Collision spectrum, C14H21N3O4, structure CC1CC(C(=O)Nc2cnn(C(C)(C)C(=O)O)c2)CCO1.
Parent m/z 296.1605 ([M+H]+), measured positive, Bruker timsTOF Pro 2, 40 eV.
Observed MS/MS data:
strong (>30%): 81.071 [C6H9+] 82.041 [C3H4N3+] 84.057 [C3H6N3+] 110.035 [C4H4N3O+] 124.088 [C6H10N3+] 150.066 [C7H8N3O+] 192.114 [C10H14N3O+] 210.124 [C10H16N3O2+] 250.156 [C13H20N3O2+]
medium (5-30%): 79.055 [C6H7+] 97.076 [C5H9N2+] 122.072 [C6H8N3+] 127.076 [C7H11O2+] 164.082 [C8H10N3O+] 170.093 [C7H12N3O2+] 232.145 [C13H18N3O+]
